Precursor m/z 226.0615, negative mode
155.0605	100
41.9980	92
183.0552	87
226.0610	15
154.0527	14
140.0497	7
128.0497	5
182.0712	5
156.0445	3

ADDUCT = [M-H]-
CANDIDATE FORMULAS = C9H13ClF3N (-0.4 ppm), C7H10ClN7 (+0.7 ppm), C7H9F4N3O (+2.6 ppm), C12H9N3O2 (-3.1 ppm)
FORMULA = C12H9N3O2
FRAGMENTS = 183.0552 C11H7N2O-; 155.0605 C10H7N2-; 41.9980 CNO-
DIAGNOSTIC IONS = 41.9980 = cyanate
SMILES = O=c1[nH]c(O)c(C=C2C=Nc3ccccc32)[nH]1
INSTRUMENT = Orbitrap ID-X
COLLISION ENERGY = NCE 45%
